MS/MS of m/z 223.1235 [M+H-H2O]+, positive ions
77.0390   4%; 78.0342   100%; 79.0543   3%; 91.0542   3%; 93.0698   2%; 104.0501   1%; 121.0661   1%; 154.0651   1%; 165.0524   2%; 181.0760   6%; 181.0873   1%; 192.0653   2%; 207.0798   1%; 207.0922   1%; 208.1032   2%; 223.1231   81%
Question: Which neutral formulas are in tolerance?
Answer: C7H18ClFN6 (+1.0 ppm), C15H16N2O (+2.2 ppm), C9H18F2N2O3 (-7.3 ppm), C10H22FO3P (-9.5 ppm); 10 CHNOPSFCl formulas within 10 ppm
Question: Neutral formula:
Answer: C15H16N2O
Question: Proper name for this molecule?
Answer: 4-(propan-2-yl)-N-(pyridin-2-yl)benzamide
Question: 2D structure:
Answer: CC(C)c1ccc(C(=O)Nc2ccccn2)cc1
Question: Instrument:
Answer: Bruker timsTOF Pro 2
Question: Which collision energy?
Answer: stepped 20/40/60 eV
Question: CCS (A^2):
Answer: 153.8
